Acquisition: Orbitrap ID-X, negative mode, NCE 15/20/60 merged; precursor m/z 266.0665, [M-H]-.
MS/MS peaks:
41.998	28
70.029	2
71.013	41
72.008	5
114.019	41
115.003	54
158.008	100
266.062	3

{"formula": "C12H13NO6", "smiles": "O=C(O)CC(NC(=O)OCc1ccccc1)C(=O)O"}
